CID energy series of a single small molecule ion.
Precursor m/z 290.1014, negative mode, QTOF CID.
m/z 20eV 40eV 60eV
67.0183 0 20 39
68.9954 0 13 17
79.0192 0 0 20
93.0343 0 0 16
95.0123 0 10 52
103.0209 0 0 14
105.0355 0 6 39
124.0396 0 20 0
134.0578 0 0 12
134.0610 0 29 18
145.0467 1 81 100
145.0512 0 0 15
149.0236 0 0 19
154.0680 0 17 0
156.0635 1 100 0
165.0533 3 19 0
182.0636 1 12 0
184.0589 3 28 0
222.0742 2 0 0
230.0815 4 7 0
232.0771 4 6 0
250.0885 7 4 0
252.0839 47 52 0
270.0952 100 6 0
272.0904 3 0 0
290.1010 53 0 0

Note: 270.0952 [C13H14F2NO3-] is the top peak at low CE, replaced by 145.0467 [C7H7F2O-] once the energy is high.
Which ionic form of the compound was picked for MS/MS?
[M-H]-
Candidate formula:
C13H16F3NO3
Annotation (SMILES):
c1coc(C(=O)NCC2(O)CCCC(C(F)(F)F)C2)c1
